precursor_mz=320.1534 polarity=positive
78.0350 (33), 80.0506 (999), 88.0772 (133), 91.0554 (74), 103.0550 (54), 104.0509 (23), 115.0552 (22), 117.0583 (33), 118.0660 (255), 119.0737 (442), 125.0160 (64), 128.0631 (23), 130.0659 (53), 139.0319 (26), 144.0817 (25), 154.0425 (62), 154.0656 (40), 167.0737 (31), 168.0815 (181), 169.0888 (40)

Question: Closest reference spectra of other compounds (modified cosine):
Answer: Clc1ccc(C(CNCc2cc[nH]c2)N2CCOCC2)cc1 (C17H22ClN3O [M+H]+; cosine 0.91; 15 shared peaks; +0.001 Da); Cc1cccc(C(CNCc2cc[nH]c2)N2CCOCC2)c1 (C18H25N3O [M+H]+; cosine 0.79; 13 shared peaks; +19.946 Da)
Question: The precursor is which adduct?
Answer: [M+H]+
Question: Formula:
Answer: C17H22ClN3O
Question: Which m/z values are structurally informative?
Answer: 125.0160 = chlorobenzyl; 91.0554 = benzyl/tropylium
Question: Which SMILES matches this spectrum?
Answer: Clc1cccc(C(CNCc2cc[nH]c2)N2CCOCC2)c1
Question: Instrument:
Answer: Bruker timsTOF Pro 2
Question: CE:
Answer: 60 eV
Question: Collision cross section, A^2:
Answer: 174.4
